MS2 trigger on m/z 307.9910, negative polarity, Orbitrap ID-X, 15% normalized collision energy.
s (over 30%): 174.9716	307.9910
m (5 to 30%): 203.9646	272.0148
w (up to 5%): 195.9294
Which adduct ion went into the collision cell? [M-H]-. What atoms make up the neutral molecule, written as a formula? C11H13Cl2NO3S. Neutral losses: ClH (hydrogen chloride) to 272.0148. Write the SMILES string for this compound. Cc1ccc(Cl)c(S(=O)(=O)NC(=O)C(C)C)c1Cl.
